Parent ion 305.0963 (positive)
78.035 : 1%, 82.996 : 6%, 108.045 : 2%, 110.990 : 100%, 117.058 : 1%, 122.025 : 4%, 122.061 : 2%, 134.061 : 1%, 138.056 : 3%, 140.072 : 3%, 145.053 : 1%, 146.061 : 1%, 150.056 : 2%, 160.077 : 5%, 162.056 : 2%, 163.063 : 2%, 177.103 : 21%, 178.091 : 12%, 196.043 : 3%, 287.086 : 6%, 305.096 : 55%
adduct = [M+H]+
neutral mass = 304.0882
formula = C15H16N2O3S
fragments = 177.103 C10H13N2O+, 110.990 C5H3OS+, 82.996 C4H3S+
smiles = COc1ccc(C2OCCC2NC(=O)c2ccsc2)cn1
instrument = Bruker timsTOF Pro 2
collision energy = 20/40/60 eV combined
ccs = 172.1
